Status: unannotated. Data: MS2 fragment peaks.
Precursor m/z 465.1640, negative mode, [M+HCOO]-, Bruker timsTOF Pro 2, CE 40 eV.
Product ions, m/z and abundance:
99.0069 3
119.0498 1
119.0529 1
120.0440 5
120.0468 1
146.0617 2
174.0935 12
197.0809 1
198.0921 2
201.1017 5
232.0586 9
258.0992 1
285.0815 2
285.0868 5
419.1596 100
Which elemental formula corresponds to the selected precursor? C23H24F3N2O5-. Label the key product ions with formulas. 419.1596 C22H22F3N2O3-; 285.0868 C13H12F3N2O2-; 232.0586 C10H9F3NO2-; 201.1017 C12H13N2O-; 120.0440 C7H6NO-. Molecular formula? C22H23F3N2O3. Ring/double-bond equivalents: 11. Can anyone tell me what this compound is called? N-(1-{4-[(2,2,2-trifluoroethoxy)methyl]benzoyl}piperidin-4-yl)benzamide. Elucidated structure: O=C(NC1CCN(C(=O)c2ccc(COCC(F)(F)F)cc2)CC1)c1ccccc1.
